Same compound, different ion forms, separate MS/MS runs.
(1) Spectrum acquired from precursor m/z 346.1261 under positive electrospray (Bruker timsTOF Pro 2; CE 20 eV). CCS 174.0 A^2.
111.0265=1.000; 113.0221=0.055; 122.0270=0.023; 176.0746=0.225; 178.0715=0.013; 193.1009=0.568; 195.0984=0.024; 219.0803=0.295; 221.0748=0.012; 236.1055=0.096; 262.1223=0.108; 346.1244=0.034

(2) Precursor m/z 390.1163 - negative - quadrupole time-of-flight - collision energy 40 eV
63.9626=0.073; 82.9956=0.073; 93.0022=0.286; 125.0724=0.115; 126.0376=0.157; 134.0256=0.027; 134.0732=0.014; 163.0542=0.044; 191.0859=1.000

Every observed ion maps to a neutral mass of 345.1188 from 346.1261 as [M+H]+; 345.1181 from 390.1163 as [M+HCOO]-.
Elemental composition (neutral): C14H23N3O3S2
Annotate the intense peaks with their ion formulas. from the [M+HCOO]- precursor, 191.0859 C7H15N2O2S-, 126.0376 C6H8NS-, 125.0724 C6H9N2O-, 93.0022 C2H5O2S-, 63.9626 O2S-
Structure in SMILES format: CCS(=O)(=O)N1CCC(NC(=O)NC(C)c2cccs2)CC1
